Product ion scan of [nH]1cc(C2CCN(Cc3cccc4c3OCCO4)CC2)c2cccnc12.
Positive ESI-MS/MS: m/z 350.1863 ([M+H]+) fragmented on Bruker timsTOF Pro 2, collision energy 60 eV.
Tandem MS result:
mz = [149.0606,77.0394,105.0344,91.0552,103.0551,93.0703,121.0657,123.0447,107.0498,131.0501,93.0343,145.0767]
ab = [100,37,31,23,20,12,12,7,6,5,3,3]
label = ["C9H9O2+","C6H5+","C7H5O+","C7H7+","C8H7+","C7H9+","C8H9O+","C7H7O2+","C7H7O+","C9H7O+","C6H5O+","C9H9N2+"]
Ion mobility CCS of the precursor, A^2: 187.8
